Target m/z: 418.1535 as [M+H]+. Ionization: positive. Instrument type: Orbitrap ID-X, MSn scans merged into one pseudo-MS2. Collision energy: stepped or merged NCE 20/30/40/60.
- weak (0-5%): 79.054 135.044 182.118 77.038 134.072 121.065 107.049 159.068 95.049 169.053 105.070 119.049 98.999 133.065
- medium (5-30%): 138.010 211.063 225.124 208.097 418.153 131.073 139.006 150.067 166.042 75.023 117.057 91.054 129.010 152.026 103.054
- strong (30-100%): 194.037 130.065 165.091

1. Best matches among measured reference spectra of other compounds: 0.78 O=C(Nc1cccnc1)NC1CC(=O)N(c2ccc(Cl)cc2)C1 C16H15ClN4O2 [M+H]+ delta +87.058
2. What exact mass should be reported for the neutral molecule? 417.1455
3. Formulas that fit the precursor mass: C18H25ClFN3O5 (-1.1 ppm), C12H26ClFN7O4P (+1.4 ppm), C21H24ClN3O4 (+1.7 ppm), C15H16F5N9 (+3.2 ppm); 78 CHNOPSFCl formulas within 5 ppm
4. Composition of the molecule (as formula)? C21H24ClN3O4
5. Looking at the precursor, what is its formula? C21H25ClN3O4+
6. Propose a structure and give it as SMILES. COc1ccc(CCNC(=O)NC2CC(=O)N(c3ccc(Cl)cc3)C2)cc1OC
